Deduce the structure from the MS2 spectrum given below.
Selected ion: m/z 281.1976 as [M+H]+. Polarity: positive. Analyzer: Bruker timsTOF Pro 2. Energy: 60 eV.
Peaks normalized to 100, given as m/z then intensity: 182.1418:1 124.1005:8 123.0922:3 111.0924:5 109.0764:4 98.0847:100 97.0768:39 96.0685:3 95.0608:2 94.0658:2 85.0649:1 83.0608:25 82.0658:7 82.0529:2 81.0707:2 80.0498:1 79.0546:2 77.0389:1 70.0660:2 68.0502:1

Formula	C14H24N4O2
Smiles	Cc1noc(C2CN(CC3CCCCO3)CCN2C)n1
